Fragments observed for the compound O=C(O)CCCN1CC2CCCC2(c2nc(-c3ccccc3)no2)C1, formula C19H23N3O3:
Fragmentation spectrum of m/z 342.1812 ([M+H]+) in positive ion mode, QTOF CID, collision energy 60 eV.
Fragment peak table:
    196.1335 5 (C11H18NO2+)
    178.1229 15 (C11H16NO+)
    150.1284 8 (C10H16N+)
    149.1205 6 (C10H15N+)
    147.0566 8 (C8H7N2O+)
    122.0975 7 (C8H12N+)
    121.0888 7 (C8H11N+)
    120.0814 8 (C8H10N+)
    110.0970 88 (C7H12N+)
    109.0653 12
    104.0500 14
    98.0605 10 (C5H8NO+)
    93.0701 29 (C7H9+)
    91.0544 24 (C7H7+)
    87.0447 21 (C4H7O2+)
    86.0608 6 (C4H8NO+)
    81.0703 100 (C6H9+)
    80.0499 11 (C5H6N+)
    79.0548 47 (C6H7+)
    77.0389 31 (C6H5+)
Collision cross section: 179.4
